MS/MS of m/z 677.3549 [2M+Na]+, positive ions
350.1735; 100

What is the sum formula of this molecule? C20H25NO3
Which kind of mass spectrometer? Bruker timsTOF Pro 2
Energy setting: 40 eV
CCS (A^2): 272.2
